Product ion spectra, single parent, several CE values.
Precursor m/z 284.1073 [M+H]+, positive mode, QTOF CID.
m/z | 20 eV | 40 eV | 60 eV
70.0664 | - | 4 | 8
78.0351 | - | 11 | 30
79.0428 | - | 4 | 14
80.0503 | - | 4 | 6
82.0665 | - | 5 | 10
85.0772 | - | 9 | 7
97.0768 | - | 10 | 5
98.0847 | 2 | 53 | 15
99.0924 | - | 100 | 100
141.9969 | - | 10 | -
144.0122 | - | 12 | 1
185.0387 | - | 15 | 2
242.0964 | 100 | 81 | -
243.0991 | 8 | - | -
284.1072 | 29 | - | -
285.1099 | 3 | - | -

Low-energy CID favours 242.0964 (C10H16N3O2S+), whereas high-energy CID favours 99.0924 (C5H11N2+).
1. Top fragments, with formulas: 242.0964 C10H16N3O2S+, 185.0387 C7H9N2O2S+, 144.0122 C5H6NO2S+, 141.9969 C5H4NO2S+, 99.0924 C5H11N2+, 98.0847 C5H10N2+, 97.0768 C5H9N2+, 82.0665 C5H8N+
2. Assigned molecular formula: C12H17N3O3S
3. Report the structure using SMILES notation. S(=O)(=O)(c1cccnc1)N1CCCN(C(C)=O)CC1
